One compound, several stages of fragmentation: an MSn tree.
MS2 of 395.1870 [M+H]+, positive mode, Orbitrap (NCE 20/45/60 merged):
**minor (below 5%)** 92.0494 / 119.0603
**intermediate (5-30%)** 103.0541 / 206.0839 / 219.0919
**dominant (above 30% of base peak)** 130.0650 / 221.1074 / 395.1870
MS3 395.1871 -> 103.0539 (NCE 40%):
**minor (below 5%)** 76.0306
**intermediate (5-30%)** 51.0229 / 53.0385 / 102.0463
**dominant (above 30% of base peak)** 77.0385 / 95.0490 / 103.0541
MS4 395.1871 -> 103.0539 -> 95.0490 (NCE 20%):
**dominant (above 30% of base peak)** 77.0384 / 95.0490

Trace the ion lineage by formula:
C25H23N4O+ -(C17H16N4O)-> C8H7+
Which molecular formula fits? C25H22N4O. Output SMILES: O=C(Cn1ccc2ccccc21)NC(Cc1ccccc1)c1nc2ccccc2[nH]1.
